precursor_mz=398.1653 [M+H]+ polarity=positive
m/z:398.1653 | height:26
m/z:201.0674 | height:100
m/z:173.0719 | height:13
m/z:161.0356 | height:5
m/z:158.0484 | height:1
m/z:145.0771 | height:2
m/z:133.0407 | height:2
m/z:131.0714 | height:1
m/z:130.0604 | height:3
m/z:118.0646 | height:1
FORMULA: C20H23N5O2S
PRECURSOR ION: C20H24N5O2S+
FRAGMENTS: 201.0674 C11H9N2O2+, 173.0719 C10H9N2O+, 161.0356 C8H5N2O2+
GROUPS: amide; benzene ring; piperidine; imidazole; thiazole
SMILES: Cc1csc(NC2CCN(C(=O)c3ccc4c(c3)[nH]c(=O)n4C3CC3)CC2)n1
INSTRUMENT: Bruker timsTOF Pro 2
COLLISION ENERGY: 20/40/60 eV combined
CCS: 201.0
